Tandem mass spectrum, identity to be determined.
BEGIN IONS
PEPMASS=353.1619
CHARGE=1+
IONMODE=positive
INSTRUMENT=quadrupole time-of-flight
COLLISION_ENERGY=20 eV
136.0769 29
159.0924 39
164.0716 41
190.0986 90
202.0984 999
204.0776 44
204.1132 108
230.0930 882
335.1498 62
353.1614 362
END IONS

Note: [M+H]+ assumed; M = 353.1619 - 1.0073 = 352.1546 Da.
10 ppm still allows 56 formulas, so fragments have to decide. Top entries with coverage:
C16H21FN4O4 -0.2 ppm, 100%
C12H20N10OS +1.1 ppm, 100%
C17H25N2O4P -1.6 ppm, 100%
C19H20N4O3 +3.1 ppm, 100%
Fragment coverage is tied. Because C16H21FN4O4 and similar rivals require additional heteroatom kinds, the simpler C19H20N4O3 is chosen (+3.1 ppm; RDBE 12).
Subformula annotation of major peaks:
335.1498 C19H19N4O2+, loss of water (H2O)
230.0930 C12H12N3O2+, loss of C7H9NO
204.1132 C11H14N3O+, loss of C8H7NO2
202.0984 C11H12N3O+, loss of C8H9NO2
190.0986 C10H12N3O+, loss of C9H9NO2
164.0716 C9H10NO2+, loss of C10H11N3O
Bond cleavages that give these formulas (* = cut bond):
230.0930 *C(=O)Cn1c(=O)ncn1-c1cc(C)ccc1C
204.1132 *Cn1c(=O)ncn1-c1cc(C)ccc1C
202.0984 *Cn1c(=O)ncn1-c1cc(C)ccc1C
190.0986 *n1c(=O)ncn1-c1cc(C)ccc1C
Verdict: c1cccc(OC)c1NC(=O)Cn1c(=O)ncn1-c1cc(C)ccc1C (formula C19H20N4O3).
